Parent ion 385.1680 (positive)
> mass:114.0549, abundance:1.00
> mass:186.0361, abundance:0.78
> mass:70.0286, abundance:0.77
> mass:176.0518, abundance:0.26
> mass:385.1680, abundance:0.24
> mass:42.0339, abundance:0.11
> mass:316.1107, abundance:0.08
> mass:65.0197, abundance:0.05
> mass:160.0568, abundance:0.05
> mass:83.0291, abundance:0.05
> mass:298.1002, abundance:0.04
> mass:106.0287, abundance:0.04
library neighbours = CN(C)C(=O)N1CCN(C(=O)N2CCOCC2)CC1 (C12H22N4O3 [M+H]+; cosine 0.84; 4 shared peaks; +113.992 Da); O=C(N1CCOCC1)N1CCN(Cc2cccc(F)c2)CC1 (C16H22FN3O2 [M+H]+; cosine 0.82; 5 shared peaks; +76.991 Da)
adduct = [M+H]+
candidate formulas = C17H22F2N4O4 (-0.5 ppm), C22H25ClN2O2 (+0.7 ppm), C15H25ClN8S (-1.1 ppm), C18H18F2N8 (-4.0 ppm), C21H30Cl2O2 (-4.1 ppm); 49 CHNOPSFCl formulas within 5 ppm
formula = C17H22F2N4O4
rdbe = 8
smiles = O=C(c1ccnc(OCC(F)F)c1)N1CCN(C(=O)N2CCOCC2)CC1
name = 4-{4-[2-(2,2-difluoroethoxy)pyridine-4-carbonyl]piperazine-1-carbonyl}morpholine
instrument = Orbitrap ID-X
collision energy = NCE 20/45/60 merged
